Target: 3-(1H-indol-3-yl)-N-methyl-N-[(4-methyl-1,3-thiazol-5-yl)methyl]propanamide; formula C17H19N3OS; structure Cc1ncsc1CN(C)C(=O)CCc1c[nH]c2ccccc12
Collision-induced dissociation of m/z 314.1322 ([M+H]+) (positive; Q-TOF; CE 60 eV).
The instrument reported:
<pre>
77.040|5 [C6H5+]
85.011|15
100.022|6 [C4H6NS+]
103.055|9
112.022|26 [C5H6NS+]
128.050|2 [C9H6N+]
130.066|100 [C9H8N+]
143.073|3 [C10H9N+]
144.081|3 [C10H10N+]
180.081|3
181.087|2
</pre>
